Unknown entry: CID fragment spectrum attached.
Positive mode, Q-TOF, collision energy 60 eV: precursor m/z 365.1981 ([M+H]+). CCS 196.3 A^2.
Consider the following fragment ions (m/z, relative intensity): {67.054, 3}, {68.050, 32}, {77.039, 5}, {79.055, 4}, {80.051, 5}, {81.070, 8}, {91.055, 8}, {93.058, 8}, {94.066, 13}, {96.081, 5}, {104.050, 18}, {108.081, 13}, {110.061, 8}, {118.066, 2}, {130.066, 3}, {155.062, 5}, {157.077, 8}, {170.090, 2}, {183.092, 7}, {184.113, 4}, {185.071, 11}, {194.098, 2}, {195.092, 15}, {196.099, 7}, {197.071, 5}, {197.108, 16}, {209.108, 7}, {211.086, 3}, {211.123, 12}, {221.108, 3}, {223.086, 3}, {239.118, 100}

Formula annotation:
C21H24N4O2
Canonical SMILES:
Cc1noc(C)c1CNC(=O)c1nc(-c2ccccc2)n2c1CCCCC2
Compound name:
N-[(3,5-dimethyl-1,2-oxazol-4-yl)methyl]-3-phenyl-5H,6H,7H,8H,9H-imidazo[1,5-a]azepine-1-carboxamide
